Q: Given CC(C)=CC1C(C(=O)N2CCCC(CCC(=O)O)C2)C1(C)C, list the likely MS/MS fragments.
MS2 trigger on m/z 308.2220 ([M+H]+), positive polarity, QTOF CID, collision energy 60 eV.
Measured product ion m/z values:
67.0549 23% <C5H7+>, 77.0392 21% <C6H5+>, 79.0547 32% <C6H7+>, 80.0499 9% <C5H6N+>, 81.0703 39% <C6H9+>, 83.0498 15% <C5H7O+>, 91.0548 13% <C7H7+>, 93.0703 17% <C7H9+>, 95.0860 38% <C7H11+>, 96.0813 100% <C6H10N+>, 138.0915 8% <C8H12NO+>, 140.1075 10% <C8H14NO+>
